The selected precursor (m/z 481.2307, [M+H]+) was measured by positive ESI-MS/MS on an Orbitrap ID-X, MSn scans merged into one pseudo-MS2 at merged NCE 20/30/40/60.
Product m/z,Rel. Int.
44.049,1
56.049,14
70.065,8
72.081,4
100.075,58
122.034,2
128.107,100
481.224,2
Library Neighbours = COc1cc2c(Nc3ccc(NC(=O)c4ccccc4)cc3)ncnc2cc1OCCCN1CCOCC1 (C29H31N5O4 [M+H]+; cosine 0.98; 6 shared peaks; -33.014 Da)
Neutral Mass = 480.2234
Formula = C23H28N8O4
Precursor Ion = C23H29N8O4+
Smiles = n12c(c3ccc(OCCCN4CCOCC4)c(OC)c3nc1=NC(=O)c1cnc(N)nc1)NCC2
Name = Copanlisib
